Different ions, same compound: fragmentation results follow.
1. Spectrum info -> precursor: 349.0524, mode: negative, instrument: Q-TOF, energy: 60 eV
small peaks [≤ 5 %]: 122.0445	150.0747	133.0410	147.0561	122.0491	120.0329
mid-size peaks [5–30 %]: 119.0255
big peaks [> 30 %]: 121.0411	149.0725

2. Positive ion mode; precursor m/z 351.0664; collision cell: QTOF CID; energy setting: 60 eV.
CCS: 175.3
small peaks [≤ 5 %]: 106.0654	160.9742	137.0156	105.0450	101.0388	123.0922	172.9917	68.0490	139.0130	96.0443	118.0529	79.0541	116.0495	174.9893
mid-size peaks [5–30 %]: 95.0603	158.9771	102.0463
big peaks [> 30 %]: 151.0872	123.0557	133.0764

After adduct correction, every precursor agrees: 350.0597 from 349.0524 as [M-H]-; 350.0591 from 351.0664 as [M+H]+.
Molecular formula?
C17H16Cl2N2O2
Fragment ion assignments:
from the [M-H]- precursor, 149.0725 C8H9N2O-; 121.0411 C6H5N2O-; 119.0255 C6H3N2O-
Structure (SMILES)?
O=C(CCc1ccc(Cl)cc1Cl)N1CCCc2cc[nH]c(=O)c21
